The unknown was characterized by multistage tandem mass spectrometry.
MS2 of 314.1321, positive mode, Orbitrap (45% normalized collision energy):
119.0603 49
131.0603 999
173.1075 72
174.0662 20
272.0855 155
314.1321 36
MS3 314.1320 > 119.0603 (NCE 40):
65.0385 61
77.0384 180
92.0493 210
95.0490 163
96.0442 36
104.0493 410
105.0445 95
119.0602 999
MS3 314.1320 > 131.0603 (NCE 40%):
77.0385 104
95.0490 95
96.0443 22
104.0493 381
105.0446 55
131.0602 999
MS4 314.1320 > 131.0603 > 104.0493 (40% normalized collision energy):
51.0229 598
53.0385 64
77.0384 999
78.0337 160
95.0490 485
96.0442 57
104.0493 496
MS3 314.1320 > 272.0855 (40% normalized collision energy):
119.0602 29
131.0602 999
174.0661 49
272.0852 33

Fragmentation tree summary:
C17H20N3OS+ -(C10H13NOS)-> C7H7N2+
C17H20N3OS+ -(C9H13NOS)-> C8H7N2+ -(CHN)-> C7H6N+
C17H20N3OS+ -(C3H6)-> C14H14N3OS+
Q: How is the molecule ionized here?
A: [M+H]+
Q: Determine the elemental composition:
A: C17H19N3OS
Q: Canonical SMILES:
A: CC(C)n1cnc2cc(CNC(=O)Cc3ccsc3)ccc21
Q: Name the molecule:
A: N-{[1-(PROPAN-2-YL)-1H-1,3-BENZODIAZOL-5-YL]METHYL}-2-(THIOPHEN-3-YL)ACETAMIDE
